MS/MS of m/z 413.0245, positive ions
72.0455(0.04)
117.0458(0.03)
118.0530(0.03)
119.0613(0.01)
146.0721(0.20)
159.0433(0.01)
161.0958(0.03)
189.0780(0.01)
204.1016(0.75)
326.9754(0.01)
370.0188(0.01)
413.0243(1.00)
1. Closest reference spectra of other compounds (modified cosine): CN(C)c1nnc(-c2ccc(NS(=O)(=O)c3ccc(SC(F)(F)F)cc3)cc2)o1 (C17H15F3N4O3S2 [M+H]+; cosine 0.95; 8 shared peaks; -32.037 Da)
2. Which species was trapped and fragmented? [M+H]+
3. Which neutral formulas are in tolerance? C10H18ClFN2O8S2 (-1.2 ppm), C16H14Cl2N4O3S (+2.1 ppm), C11H5F5N6O6 (-4.5 ppm), C10H15Cl2N8O2PS (+4.6 ppm); 288 CHNOPSFCl formulas within 10 ppm
4. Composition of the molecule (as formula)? C16H14Cl2N4O3S
5. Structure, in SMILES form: CN(C)c1nnc(-c2ccc(NS(=O)(=O)c3ccc(Cl)cc3Cl)cc2)o1
6. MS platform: Bruker timsTOF Pro 2
7. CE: 20/40/60 eV combined
8. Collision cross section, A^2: 199.8
